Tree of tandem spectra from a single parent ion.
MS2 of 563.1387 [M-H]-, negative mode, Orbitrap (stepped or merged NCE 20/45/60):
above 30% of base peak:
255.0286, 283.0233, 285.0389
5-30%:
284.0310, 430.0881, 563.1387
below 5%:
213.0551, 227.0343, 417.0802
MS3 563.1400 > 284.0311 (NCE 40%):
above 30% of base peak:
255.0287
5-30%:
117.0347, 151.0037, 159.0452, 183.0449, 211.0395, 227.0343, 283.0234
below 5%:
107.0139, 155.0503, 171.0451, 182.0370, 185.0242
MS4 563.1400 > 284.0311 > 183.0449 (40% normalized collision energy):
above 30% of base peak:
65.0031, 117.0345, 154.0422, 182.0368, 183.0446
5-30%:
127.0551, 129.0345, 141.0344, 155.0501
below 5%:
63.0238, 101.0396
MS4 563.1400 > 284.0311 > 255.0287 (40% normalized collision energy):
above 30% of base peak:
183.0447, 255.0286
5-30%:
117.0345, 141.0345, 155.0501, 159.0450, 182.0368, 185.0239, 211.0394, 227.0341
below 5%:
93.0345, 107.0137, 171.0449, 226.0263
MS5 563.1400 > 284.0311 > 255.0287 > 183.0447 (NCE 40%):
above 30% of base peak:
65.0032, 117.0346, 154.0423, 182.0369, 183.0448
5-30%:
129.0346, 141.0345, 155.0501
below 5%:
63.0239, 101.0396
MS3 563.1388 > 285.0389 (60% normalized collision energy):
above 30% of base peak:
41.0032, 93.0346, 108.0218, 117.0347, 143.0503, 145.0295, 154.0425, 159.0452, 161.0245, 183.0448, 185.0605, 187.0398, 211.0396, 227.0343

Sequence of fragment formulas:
C26H27O14- -(C11H19O8)-> C15H8O6- -(CHO)-> C14H7O5-
C26H27O14- -(C11H18O8)-> C15H9O6-
Formula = C26H28O14
Class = Flavonoids / Flavonoid glycosides
Smiles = CC1OC(Oc2cc(O)c3c(=O)c(OC4OCC(O)C(O)C4O)c(-c4ccc(O)cc4)oc3c2)C(O)C(O)C1O
Name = Kaenpferol 3-xyloside 7-rhamnoside
